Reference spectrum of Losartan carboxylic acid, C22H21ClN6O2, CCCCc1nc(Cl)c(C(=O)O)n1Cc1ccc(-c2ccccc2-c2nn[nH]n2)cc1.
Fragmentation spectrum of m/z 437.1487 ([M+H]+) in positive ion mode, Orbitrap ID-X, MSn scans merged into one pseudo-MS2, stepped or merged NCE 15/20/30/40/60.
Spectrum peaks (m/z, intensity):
Mass: 140.0495, 152.0620, 153.0698, 163.0542, 164.0495, 167.0731, 169.0648, 178.0779, 179.0731, 180.0809, 188.0496, 189.0574, 190.0652, 191.0730, 192.0684, 203.0585, 205.0763, 206.0842, 207.0920, 235.0984
I: 39, 60, 203, 77, 23, 23, 24, 175, 29, 443, 29, 23, 368, 83, 143, 82, 95, 214, 999, 980
